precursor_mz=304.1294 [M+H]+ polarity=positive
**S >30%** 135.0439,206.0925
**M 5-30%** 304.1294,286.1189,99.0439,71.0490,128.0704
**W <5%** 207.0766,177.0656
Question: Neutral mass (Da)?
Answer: 303.1219
Question: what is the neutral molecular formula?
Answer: C15H17N3O4
Question: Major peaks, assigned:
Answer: 286.1189 C15H16N3O3+, 206.0925 C10H12N3O2+, 128.0704 C6H10NO2+, 99.0439 C5H7O2+, 71.0490 C4H7O+
Question: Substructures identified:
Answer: amide, methoxy, benzene ring
Question: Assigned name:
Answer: N-{[5-(4-METHOXYPHENYL)-1,2,4-OXADIAZOL-3-YL]METHYL}OXOLANE-3-CARBOXAMIDE
Question: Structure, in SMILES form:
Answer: COc1ccc(-c2nc(CNC(=O)C3CCOC3)no2)cc1
Question: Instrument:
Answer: Orbitrap ID-X
Question: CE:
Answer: 20% (normalized)
